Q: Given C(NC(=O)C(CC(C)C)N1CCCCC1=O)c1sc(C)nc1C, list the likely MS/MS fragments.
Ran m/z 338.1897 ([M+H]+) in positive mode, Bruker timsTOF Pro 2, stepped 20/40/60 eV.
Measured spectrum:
82.065 <2>
84.081 <25>
85.011 <8>
98.097 <9>
100.076 <10>
112.077 <39>
126.038 <36>
126.092 <6>
140.144 <2>
168.139 <100>
196.134 <65>
